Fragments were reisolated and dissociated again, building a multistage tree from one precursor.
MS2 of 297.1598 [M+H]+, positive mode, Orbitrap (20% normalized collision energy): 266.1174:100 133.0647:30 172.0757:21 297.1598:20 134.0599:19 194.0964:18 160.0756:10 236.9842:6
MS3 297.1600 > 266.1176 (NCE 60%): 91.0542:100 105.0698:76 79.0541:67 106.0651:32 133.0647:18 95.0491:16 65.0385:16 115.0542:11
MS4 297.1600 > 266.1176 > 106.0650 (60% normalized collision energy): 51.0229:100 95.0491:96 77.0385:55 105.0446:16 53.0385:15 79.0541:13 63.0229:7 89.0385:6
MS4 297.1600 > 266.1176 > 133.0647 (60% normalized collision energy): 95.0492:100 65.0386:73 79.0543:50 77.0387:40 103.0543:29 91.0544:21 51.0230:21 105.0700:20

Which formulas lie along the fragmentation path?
C18H21N2O2+ -(CH5N)-> C17H16NO2+ -(C10H8O2)-> C7H8N+
C18H21N2O2+ -(CH5N)-> C17H16NO2+ -(C8H7NO)-> C9H9O+
{"formula": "C18H20N2O2", "smiles": "CNCc1cccc(NC(=O)C2COc3ccccc3C2)c1", "name": "N-{3-[(methylamino)methyl]phenyl}-3,4-dihydro-2H-1-benzopyran-3-carboxamide"}
